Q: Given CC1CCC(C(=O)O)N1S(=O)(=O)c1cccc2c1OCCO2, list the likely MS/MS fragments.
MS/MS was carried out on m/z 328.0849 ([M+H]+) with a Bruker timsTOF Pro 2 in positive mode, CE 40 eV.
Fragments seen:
below 5%:
77.039 [C6H5+] 79.054 [C6H7+] 151.039 163.051 282.079 [C13H16NO4S+]
5-30%:
84.081 [C5H10N+] 199.006 [C8H7O4S+]
above 30% of base peak:
107.013 [C6H3O2+] 135.044 [C8H7O2+]
CCS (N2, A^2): 161.5
